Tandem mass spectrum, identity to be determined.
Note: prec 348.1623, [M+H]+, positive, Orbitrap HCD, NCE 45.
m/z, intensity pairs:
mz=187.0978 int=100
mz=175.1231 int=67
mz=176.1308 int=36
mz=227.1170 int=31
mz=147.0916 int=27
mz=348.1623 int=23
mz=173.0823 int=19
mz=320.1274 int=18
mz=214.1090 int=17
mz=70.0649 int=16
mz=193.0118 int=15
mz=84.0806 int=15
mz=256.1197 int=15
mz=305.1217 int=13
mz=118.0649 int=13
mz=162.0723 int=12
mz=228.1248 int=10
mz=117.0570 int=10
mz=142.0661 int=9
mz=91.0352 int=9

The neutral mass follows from [M+H]+ as 348.1623 - 1.0073 = 347.1550 Da.
For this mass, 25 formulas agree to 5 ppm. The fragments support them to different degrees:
C20H18FN5 +1.2 ppm, 80%
C17H19F2N5O -2.1 ppm, 93%
C12H22FN7O2S +3.0 ppm, 55%
Note: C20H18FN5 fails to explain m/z 256.1197, but C17H19F2N5O accounts for it as C13H14N5O+.
Assigned: C17H19F2N5O; ppm error -2.1; rings + double bonds 10.
Annotated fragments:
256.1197 C13H14N5O+, loss of C4H6F2
214.1090 C11H12N5+, loss of C6H8F2O
187.0978 C10H11N4+, loss of C7H9F2NO
173.0823 C9H9N4+, loss of C8H11F2NO
70.0649 C4H8N+, loss of C13H12F2N4O
The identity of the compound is n1cccc(-c2cc(N3CCN(C(=O)C(F)(F)CC=C)CC3)n[nH]2)c1, formula C17H19F2N5O.
